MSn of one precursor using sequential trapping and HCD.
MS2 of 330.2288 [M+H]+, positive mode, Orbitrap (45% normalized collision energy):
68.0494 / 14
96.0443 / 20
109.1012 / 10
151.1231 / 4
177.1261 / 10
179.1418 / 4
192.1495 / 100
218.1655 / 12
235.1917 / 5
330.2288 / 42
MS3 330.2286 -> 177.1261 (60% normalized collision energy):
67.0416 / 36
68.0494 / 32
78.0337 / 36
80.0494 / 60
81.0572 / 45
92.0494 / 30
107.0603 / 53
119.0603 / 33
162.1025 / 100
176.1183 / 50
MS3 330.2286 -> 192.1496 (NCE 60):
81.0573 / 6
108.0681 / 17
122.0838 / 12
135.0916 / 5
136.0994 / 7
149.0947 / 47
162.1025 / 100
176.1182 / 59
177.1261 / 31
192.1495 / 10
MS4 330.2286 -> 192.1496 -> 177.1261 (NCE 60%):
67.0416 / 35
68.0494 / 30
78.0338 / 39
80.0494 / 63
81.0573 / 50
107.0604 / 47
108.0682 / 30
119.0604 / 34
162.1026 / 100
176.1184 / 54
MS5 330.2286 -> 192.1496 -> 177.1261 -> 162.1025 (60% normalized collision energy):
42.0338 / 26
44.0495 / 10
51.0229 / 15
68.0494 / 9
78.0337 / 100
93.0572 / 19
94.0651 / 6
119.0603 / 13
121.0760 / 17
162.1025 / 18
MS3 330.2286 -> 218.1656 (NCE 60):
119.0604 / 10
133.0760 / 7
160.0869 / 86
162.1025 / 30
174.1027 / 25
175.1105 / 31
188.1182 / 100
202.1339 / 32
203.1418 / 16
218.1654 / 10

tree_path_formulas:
C18H28N5O+ -(C8H13N2O)-> C10H15N3+
C18H28N5O+ -(C7H10N2O)-> C11H18N3+ -(CH3)-> C10H15N3+ -(CH3)-> C9H12N3+
C18H28N5O+ -(C5H8N2O)-> C13H20N3+
formula: C18H27N5O
smiles: Cc1nc(N2CCN(Cc3coc(C)n3)CC2)cc(C(C)(C)C)n1
